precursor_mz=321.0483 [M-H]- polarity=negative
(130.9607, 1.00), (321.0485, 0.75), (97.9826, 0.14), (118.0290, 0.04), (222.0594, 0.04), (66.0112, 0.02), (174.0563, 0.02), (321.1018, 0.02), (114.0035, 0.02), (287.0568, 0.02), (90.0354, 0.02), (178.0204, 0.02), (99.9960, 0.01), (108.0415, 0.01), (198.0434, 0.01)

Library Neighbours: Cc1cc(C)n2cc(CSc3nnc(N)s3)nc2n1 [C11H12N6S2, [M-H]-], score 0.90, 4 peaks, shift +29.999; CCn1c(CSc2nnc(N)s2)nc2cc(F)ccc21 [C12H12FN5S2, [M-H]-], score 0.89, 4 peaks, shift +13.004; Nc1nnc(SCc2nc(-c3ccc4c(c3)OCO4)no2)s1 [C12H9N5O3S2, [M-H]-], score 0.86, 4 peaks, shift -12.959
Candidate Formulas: C13H14N4O2S2 (-0.7 ppm), C20H12ClFO (-1.5 ppm), C13H11F5N2S (-2.3 ppm), C8H17F2N2O5PS (-2.5 ppm), C8H16ClFN2O8 (-7.3 ppm); 99 CHNOPSFCl formulas within 10 ppm
Formula: C13H14N4O2S2
Smiles: C1CN(c2ccccc2OC)C(=O)C1Sc1nnc(N)s1
Instrument: Bruker timsTOF Pro 2
Collision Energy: stepped 20/40/60 eV
Ccs: 174.7
